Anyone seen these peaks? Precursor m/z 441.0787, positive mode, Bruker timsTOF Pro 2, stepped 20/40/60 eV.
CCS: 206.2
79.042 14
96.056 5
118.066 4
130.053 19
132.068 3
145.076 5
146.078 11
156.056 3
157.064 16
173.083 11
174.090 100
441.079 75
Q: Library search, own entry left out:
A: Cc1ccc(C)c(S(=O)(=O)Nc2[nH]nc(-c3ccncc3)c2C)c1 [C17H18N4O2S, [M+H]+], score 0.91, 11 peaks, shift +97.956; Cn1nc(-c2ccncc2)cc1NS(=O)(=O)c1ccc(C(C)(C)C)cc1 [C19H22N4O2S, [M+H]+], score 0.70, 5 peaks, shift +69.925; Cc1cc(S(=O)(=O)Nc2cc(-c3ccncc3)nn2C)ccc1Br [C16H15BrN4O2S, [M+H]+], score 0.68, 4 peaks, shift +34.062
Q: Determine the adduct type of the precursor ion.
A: [M+H]+
Q: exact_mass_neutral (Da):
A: 440.0710
Q: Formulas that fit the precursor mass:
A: C21H17ClN4O3S (+1.0 ppm), C11H23ClFN4O7PS (+3.8 ppm), C13H25ClO12S (-9.3 ppm); 354 CHNOPSFCl formulas within 10 ppm
Q: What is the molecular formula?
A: C21H17ClN4O3S
Q: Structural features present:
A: sulfonamide; benzene ring; pyridine; pyrazole; aryl chloride
Q: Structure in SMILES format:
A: Cc1c(-c2ccncc2)n[nH]c1NS(=O)(=O)c1ccc(Oc2cccc(Cl)c2)cc1
